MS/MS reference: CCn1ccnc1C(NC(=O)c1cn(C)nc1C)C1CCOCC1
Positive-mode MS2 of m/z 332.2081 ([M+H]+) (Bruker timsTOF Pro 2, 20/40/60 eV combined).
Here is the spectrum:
| 123.0557 | 100 | = C6H7N2O+
| 135.0919 | 15 | = C8H11N2+
| 161.1076 | 10 | = C10H13N2+
| 163.1237 | 66 | = C10H15N2+
| 175.1236 | 14 | = C11H15N2+
| 178.1345 | 24 | = C10H16N3+
| 193.1342 | 88 | = C11H17N2O+
| 332.2085 | 79 | = C17H26N5O2+
CCS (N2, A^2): 183.9
